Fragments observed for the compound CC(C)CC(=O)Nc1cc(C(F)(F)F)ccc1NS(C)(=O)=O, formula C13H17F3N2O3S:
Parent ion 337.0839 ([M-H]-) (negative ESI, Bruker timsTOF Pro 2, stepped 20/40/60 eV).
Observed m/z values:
{63.963   3 "O2S-"; 78.987   11 "CH3O2S-"; 115.030   3; 135.037   2; 155.043   39 "C7H5F2N2-"; 174.041   5; 175.049   38 "C7H6F3N2-"; 181.022   5 "C8H3F2N2O-"; 201.028   8 "C8H4F3N2O-"; 241.097   4 "C12H12F3N2-"; 253.027   17 "C8H8F3N2O2S-"; 259.108   17 "C12H14F3N2O-"; 337.084   100 "C13H16F3N2O3S-"}
Ion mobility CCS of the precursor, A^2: 175.7
